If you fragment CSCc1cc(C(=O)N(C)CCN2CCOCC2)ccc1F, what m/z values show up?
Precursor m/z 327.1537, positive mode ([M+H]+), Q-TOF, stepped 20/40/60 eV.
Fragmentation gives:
strong (>30%): 240.0861 [C12H15FNOS+] 193.0906 [C11H12FNO+]
medium (5-30%): 108.0377 [C7H5F+] 136.0328 [C8H5FO+] 327.1544 [C16H24FN2O2S+] 242.0834
weak (<5%): 183.0283 [C9H8FOS+] 107.0301 [C7H4F+] 135.0611
CCS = 179.3
